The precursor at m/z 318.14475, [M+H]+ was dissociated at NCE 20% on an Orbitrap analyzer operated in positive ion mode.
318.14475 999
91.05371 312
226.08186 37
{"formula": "C16H19N3O4", "fragments": "226.08186 C9H12N3O4+; 91.05371 C7H7+", "smiles": "O=C(O)CN1C(=O)NC2(CCN(Cc3ccccc3)CC2)C1=O"}
